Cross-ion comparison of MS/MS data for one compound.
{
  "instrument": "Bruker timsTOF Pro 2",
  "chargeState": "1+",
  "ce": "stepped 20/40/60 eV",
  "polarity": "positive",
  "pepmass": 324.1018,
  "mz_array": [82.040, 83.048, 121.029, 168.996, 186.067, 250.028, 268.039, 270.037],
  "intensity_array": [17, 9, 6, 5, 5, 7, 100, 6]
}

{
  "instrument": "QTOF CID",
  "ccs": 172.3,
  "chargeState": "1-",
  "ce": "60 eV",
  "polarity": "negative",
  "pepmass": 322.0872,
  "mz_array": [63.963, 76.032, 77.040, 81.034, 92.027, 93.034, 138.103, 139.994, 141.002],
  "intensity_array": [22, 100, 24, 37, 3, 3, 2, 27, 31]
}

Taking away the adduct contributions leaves 323.0945 from 324.1018 as [M+H]+; 323.0945 from 322.0872 as [M-H]-.
Which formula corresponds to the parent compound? C14H17N3O4S
Fragment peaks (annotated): from the [M+H]+ precursor, 268.039 C10H10N3O4S+, 250.028 C10H8N3O3S+, 168.996 C7H5O3S+, 121.029 C7H5O2+, 82.040 C3H4N3+
Propose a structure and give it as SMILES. CC(C)(C)n1cc(NS(=O)(=O)c2ccc(C(=O)O)cc2)cn1
